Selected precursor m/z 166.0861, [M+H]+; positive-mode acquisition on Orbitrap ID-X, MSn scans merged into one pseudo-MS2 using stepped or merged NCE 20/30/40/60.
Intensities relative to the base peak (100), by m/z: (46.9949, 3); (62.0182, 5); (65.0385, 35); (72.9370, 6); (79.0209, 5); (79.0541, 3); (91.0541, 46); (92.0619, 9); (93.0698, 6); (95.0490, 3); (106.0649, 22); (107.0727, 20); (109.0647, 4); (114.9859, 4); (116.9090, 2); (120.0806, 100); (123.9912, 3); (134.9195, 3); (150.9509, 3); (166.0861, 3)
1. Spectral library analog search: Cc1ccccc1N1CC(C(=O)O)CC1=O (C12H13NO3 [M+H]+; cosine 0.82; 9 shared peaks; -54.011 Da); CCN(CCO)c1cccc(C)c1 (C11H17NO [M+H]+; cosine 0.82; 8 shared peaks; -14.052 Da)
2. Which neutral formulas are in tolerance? C9H11NO2 (-0.9 ppm), C4H12ClN5 (+4.2 ppm)
3. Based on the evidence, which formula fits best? C9H11NO2
4. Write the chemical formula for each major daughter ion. 120.0806 C8H10N+, 107.0727 C7H9N+, 106.0649 C7H8N+, 93.0698 C7H9+, 92.0619 C7H8+, 91.0541 C7H7+
5. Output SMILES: c1cc(NCC(=O)O)ccc1C
6. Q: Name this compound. p-Tolylamino-acetic acid
